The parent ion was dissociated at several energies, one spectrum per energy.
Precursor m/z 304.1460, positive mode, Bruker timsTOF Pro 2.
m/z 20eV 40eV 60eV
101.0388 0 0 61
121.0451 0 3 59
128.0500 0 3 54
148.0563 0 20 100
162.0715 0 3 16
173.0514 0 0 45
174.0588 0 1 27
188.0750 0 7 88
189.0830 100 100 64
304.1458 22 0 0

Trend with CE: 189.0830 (C11H10FN2+) dominant early, 148.0563 (C9H7FN+) dominant late.
Precursor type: [M+H]+. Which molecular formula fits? C16H18FN3O2. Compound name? N-[(4-fluorophenyl)(1-methyl-1H-imidazol-2-yl)methyl]oxolane-2-carboxamide. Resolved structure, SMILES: Cn1ccnc1C(NC(=O)C1CCCO1)c1ccc(F)cc1.
